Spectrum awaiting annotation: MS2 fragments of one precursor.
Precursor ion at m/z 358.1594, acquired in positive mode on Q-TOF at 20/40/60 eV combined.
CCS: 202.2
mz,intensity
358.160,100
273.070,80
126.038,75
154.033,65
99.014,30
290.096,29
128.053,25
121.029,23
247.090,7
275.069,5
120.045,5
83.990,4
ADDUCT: [M+H]+
FORMULA: C19H23N3O2S
RDBE: 10
GROUPS: amide; benzene ring; thiazole
NAME: N-[4-(cyclopentylcarbamoyl)phenyl]-2-propyl-1,3-thiazole-5-carboxamide
SMILES: C(C)Cc1ncc(C(=O)Nc2ccc(C(=O)NC3CCCC3)cc2)s1
